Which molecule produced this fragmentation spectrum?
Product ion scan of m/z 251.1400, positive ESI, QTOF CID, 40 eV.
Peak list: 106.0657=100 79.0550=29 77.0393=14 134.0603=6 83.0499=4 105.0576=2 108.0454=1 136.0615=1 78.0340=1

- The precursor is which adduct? [M+H]+
- Deduce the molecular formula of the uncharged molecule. C13H18N2O3
- Predicted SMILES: c1cc(C2CC2)c(C(=O)NCC2(O)CCOC2)[nH]1
